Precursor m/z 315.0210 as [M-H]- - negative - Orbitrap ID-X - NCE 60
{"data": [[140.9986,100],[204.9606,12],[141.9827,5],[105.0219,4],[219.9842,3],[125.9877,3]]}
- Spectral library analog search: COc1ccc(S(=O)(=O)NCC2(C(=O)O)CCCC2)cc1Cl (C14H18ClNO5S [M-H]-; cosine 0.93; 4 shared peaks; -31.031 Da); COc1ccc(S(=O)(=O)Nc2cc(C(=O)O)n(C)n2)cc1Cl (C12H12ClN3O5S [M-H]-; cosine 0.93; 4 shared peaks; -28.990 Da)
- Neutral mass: 316.0285
- Formula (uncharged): C12H13ClN2O4S
- Fragment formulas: 219.9842 C7H7ClNO3S-
- Report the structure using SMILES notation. COc1ccc(S(=O)(=O)NCCc2cnoc2)cc1Cl
- Compound: 3-chloro-4-methoxy-N-[2-(1,2-oxazol-4-yl)ethyl]benzene-1-sulfonamide
